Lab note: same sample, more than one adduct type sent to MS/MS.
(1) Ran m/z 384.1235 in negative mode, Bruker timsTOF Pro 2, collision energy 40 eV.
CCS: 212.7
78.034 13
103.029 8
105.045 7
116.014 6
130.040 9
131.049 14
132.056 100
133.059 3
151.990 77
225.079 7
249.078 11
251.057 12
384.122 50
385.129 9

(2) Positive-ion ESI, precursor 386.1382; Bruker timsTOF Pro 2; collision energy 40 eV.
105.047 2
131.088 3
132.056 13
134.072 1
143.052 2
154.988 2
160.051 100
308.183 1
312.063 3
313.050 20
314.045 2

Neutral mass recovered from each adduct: 385.1308 from 384.1235 as [M-H]-, 385.1309 from 386.1382 as [M+H]+.
Which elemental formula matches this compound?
C19H20ClN5O2
Top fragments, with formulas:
from the [M-H]- precursor, 249.078 C14H9N4O-, 151.990 C7H3ClNO-, 132.056 C7H6N3-, 130.040 C7H4N3-, 103.029 C6H3N2-
Any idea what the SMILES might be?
CC(C)CNC(=O)c1ccc(NC(=O)c2cncc3ncn(C)c23)cc1Cl
What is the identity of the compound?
N-{3-chloro-4-[(2-methylpropyl)carbamoyl]phenyl}-1-methyl-1H-imidazo[4,5-c]pyridine-7-carboxamide
